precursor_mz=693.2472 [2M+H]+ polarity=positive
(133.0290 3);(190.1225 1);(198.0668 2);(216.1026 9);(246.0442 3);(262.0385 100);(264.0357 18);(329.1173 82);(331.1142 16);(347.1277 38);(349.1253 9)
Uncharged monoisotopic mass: 346.1197
Which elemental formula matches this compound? C17H19ClN4O2
Substructures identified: amide, benzene ring, piperidine, pyrazole, aryl chloride
Which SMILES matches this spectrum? Cn1cc(Cl)c(NC(=O)c2cccc(C(=O)N3CCCCC3)c2)n1
MS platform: Bruker timsTOF Pro 2
Energy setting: 60 eV
CCS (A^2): 252.5
